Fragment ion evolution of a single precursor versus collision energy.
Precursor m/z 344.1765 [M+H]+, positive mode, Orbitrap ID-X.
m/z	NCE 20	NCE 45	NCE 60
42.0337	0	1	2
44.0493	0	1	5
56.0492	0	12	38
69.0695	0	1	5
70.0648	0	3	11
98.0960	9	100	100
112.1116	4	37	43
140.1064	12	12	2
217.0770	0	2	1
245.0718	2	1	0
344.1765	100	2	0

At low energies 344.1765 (C19H23FN3O2+) dominates the spectrum; 98.0960 (C6H12N+) does so at high energies.
Empirical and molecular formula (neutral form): C19H22FN3O2. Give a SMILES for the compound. Cc1cc(OCC(=O)N2CCC(C)CC2)nc(-c2ccc(F)cc2)n1. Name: 2-{[2-(4-FLUOROPHENYL)-6-METHYLPYRIMIDIN-4-YL]OXY}-1-(4-METHYLPIPERIDIN-1-YL)ETHAN-1-ONE.
